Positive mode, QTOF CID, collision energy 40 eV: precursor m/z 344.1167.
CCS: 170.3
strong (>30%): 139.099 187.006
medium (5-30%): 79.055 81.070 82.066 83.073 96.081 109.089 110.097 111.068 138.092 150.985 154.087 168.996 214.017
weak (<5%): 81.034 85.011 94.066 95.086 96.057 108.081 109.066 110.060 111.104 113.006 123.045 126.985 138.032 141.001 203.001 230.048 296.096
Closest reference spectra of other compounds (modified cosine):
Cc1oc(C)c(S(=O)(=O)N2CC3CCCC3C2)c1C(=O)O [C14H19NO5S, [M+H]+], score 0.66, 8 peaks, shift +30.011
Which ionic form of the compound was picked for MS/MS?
[M+H]+
Molecular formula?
C15H21NO6S
Main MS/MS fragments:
187.006 C7H7O4S+; 139.099 C8H13NO+; 138.092 C8H12NO+; 111.068 C6H9NO+; 109.089 C7H11N+
Annotation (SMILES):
C1CCC2(CCOC2)CN1S(=O)(=O)c1c(C)oc(C)c1C(=O)O
Library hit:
2,5-dimethyl-4-{2-oxa-7-azaspiro[4.5]decane-7-sulfonyl}furan-3-carboxylic acid
